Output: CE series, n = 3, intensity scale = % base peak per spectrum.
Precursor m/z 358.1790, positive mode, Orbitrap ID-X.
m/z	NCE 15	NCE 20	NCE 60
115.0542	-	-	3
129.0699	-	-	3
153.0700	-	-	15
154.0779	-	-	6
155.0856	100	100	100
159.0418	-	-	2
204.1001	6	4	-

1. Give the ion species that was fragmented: [M+H]+
2. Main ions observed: 155.0856 C12H11+; 153.0700 C12H9+
3. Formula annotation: C22H22F3N
4. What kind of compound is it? Naphthalenes
5. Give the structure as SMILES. CC(NCCCc1cccc(C(F)(F)F)c1)c1cccc2ccccc12
6. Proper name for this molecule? Cinacalcet
